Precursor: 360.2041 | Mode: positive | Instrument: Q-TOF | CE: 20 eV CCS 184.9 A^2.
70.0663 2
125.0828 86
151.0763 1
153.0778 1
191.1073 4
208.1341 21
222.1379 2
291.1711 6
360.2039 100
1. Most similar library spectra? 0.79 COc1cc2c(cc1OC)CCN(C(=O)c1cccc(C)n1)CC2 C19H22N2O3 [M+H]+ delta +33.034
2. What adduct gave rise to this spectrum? [M+H]+
3. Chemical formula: C18H25N5O3
4. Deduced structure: COc1ccc(C2CCCN2C(=O)CN(C)Cc2nnc[nH]2)c(OC)c1
